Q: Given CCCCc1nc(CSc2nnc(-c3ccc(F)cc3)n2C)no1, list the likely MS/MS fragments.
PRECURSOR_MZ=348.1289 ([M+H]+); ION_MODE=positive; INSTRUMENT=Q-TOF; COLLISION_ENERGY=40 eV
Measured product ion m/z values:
strong (>30%): 208.0346 [C9H7FN3S+] 209.0421 210.0501 [C9H9FN3S+]
medium (5-30%): 122.0406 136.0563 137.0554 149.0514 178.0773 [C9H9FN3+] 212.0465 264.0712 [C11H11FN5S+]
weak (<5%): 84.0811 97.0398 [C4H5N2O+] 151.0673 224.0523 265.0697 348.1292 [C16H19FN5OS+]
CCS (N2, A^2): 183.7
